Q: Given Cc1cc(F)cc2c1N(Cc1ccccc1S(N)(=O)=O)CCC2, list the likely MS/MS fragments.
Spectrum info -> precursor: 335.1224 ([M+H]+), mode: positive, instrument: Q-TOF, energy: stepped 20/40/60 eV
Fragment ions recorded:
strong (>30%): 165.096 164.088 [C10H11FN+]
medium (5-30%): 335.123 [C17H20FN2O2S+] 150.072 [C9H9FN+] 149.065
weak (<5%): 318.098 [C17H17FNO2S+] 148.057 [C9H7FN+] 226.104 [C15H13FN+] 254.135 [C17H17FN+] 135.050
